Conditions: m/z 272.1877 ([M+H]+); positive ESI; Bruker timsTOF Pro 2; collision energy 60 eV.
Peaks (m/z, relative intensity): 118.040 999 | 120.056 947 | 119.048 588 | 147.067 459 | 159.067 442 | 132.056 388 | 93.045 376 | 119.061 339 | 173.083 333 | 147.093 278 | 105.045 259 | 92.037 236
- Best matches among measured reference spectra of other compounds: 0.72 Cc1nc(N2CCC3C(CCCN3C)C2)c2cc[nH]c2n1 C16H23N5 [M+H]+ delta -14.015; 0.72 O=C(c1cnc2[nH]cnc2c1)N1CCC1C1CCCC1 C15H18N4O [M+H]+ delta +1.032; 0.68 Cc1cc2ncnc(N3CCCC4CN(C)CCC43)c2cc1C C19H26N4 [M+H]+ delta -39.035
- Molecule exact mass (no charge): 271.1797
- Possible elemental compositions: C15H21N5 (+2.7 ppm), C14H26ClN3 (-4.1 ppm), C12H25N5S (-9.7 ppm); 6 CHNOPSFCl formulas within 10 ppm
- What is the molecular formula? C15H21N5
- Assigned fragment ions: 159.067 C8H7N4+, 147.067 C7H7N4+, 120.056 C6H6N3+, 119.048 C6H5N3+, 118.040 C6H4N3+
- Structure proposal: c1cn2nc(N3CCCC(N4CCCC4)C3)ccc2n1
